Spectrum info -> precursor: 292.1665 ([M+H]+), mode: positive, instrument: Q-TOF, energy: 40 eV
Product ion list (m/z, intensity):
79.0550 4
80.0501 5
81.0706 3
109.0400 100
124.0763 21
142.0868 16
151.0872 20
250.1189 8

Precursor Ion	C15H22N3O3+
Fragments	250.1189 C12H16N3O3+; 151.0872 C8H11N2O+; 142.0868 C7H12NO2+; 124.0763 C7H10NO+; 109.0400 C5H5N2O+
Formula	C15H21N3O3
Rdbe	7
Groups	carboxylic acid; amide; pyrrolidine; pyrazole
Smiles	Cc1nn(C(C)C)cc1C(=O)N1C2CCC1C(C(=O)O)C2
